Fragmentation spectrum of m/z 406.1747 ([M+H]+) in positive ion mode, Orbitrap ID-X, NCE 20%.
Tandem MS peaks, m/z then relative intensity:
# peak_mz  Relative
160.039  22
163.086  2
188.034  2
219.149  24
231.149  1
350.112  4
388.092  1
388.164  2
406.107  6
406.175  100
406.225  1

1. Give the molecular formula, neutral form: C23H23N3O4
2. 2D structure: CC(C)CN1C(=O)CCc2cc(NC(=O)CN3C(=O)c4ccccc4C3=O)ccc21
